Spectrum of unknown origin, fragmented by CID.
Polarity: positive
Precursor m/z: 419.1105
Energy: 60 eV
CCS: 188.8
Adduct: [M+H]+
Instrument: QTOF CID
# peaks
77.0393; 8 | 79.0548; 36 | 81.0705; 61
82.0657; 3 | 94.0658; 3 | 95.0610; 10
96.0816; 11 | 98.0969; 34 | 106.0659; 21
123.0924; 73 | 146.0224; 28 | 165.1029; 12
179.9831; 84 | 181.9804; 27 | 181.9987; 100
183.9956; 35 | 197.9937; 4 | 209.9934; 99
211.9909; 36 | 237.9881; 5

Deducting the [M+H]+ adduct from the precursor gives 419.1105 - 1.0073 = 418.1032 Da.
My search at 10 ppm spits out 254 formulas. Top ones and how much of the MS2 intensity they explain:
C20H20ClFN4OS +0.4 ppm, 100%
C19H20FN4O2PS +0.9 ppm, 100%
C12H16ClFN10O4 +0.9 ppm, 100%
C19H22Cl2F2N2O2 +1.4 ppm, 99%
C17H18ClF3N4O3 +3.0 ppm, 100%
Both C17H18ClF3N4O3 and C12H16ClFN10O4 account for the product ions equally. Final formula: C17H18ClF3N4O3 (+3.0 ppm, RDBE 9).
Annotated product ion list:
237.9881 C8H4ClF3NO2+, loss of C9H15N3O
209.9934 C7H4ClF3NO+, loss of C10H15N3O2
181.9987 C6H4ClF3N+, loss of C11H15N3O3
179.9831 C6H2ClF3N+, loss of C11H17N3O3
146.0224 C6H3F3N+, loss of C11H16ClN3O3
98.0969 C6H12N+, loss of C11H7ClF3N3O3
96.0816 C6H10N+, loss of C11H9ClF3N3O3
81.0705 C6H9+, loss of C11H10ClF3N4O3
79.0548 C6H7+, loss of C11H12ClF3N4O3
Fragment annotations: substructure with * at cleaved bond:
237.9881 *C(=O)Cn1cc(C(F)(F)F)cc(Cl)c1=O
209.9934 *Cn1cc(C(F)(F)F)cc(Cl)c1=O
98.0969 *NC1(*)CCCCC1
96.0816 *NC1(*)CCCCC1
Note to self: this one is Cc1nc(C2(NC(=O)Cn3cc(C(F)(F)F)cc(Cl)c3=O)CCCCC2)no1, C17H18ClF3N4O3.
